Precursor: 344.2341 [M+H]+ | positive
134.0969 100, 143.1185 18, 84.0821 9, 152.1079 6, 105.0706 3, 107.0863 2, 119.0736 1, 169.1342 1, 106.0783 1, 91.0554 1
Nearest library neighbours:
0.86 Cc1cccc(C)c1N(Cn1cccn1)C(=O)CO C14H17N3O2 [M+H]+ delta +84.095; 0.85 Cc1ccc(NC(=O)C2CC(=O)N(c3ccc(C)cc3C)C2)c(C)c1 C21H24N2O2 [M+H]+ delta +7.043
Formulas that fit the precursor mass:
C17H30FN3O3 (-0.9 ppm), C12H31ClFN7O (+1.6 ppm), C20H29N3O2 (+2.5 ppm); 20 CHNOPSFCl formulas within 10 ppm
Neutral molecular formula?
C20H29N3O2
Molecular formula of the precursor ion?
C20H30N3O2+
Which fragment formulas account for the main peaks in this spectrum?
152.1079 C9H14NO+; 143.1185 C7H15N2O+; 134.0969 C9H12N+; 105.0706 C8H9+; 84.0821 C5H10N+
Which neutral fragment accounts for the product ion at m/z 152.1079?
C11H16N2O
Sum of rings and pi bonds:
8
What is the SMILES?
Cc1cc(C)cc(NCCC(=O)NC2CCN(C(=O)C3CC3)CC2)c1
Name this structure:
N-(1-cyclopropanecarbonylpiperidin-4-yl)-3-[(3,5-dimethylphenyl)amino]propanamide
Which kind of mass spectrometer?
Bruker timsTOF Pro 2
Collision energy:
40 eV
CCS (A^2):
186.8
